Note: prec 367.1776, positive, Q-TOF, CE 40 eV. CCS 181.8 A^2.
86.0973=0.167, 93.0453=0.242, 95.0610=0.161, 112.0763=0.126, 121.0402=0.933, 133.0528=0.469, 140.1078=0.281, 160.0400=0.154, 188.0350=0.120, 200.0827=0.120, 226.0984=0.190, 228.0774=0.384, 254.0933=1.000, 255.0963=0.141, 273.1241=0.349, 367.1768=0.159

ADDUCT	[M+H-H2O]+
CANDIDATE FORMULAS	C17H31ClF2N2OS (-1.3 ppm), C18H29N2O5P (-1.4 ppm), C20H24N4O4 (+2.9 ppm), C17H26ClFN6O (-8.3 ppm); 82 CHNOPSFCl formulas within 10 ppm
FORMULA	C20H24N4O4
FRAGMENTS	254.0933 C14H12N3O2+, 228.0774 C12H10N3O2+, 226.0984 C13H12N3O+, 160.0400 C9H6NO2+, 133.0528 C6H5N4+, 121.0402 C6H5N2O+, 93.0453 C5H5N2+, 86.0973 C5H12N+
SMILES	c1cc(NC(=O)c2ccccc2OC2CCC2)nn1CC(=O)N1CCOCC1
